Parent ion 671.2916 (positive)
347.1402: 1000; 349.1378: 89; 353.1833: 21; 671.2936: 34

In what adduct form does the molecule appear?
[2M+Na]+
Which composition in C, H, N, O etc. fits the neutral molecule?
C16H24N2O3S
Instrument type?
Bruker timsTOF Pro 2
Collision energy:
20 eV
CCS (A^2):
250.9
